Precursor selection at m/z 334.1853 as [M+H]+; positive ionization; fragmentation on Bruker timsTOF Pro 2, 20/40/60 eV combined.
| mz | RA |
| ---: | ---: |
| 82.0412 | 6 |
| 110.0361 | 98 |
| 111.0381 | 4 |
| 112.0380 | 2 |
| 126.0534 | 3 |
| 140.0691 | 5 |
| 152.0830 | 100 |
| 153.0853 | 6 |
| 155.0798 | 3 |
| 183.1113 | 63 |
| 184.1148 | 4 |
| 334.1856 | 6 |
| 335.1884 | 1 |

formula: C14H22F3N5O
fragments: 183.1113 C7H14F3N2+; 152.0830 C7H10N3O+; 110.0361 C4H4N3O+
smiles: CC(C)n1ccc(NC(=O)N2CCCN(CC(F)(F)F)CC2)n1
